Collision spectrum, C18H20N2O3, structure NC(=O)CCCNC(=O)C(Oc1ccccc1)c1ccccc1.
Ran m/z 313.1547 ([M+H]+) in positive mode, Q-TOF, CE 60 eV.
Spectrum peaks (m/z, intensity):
# High (30-100%)
86.0601 107.0490 153.0709 155.0861 165.0703 181.0653
# Mid (5-30%)
106.0653 115.0545
CCS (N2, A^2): 176.9
